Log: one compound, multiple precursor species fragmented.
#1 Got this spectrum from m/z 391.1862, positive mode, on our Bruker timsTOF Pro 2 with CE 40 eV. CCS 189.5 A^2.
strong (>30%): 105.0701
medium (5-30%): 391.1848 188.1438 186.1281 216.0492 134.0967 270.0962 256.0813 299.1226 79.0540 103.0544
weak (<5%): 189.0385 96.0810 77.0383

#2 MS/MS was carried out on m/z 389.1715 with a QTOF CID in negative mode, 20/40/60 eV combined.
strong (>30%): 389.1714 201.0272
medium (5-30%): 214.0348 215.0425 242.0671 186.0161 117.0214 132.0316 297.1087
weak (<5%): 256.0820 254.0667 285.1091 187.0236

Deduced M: 390.1789 from 391.1862 as [M+H]+; 390.1788 from 389.1715 as [M-H]-.
Anyone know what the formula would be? C19H21F3N6
Annotate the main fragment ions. from the [M+H]+ precursor, 216.0492 C7H5F3N5+, 188.1438 C13H18N+, 186.1281 C13H16N+, 134.0967 C9H12N+, 105.0701 C8H9+
Which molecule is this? N-{[1-(2-phenylethyl)pyrrolidin-3-yl]methyl}-2-(trifluoromethyl)-9H-purin-6-amine
SMILES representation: FC(F)(F)c1nc(NCC2CCN(CCc3ccccc3)C2)c2nc[nH]c2n1
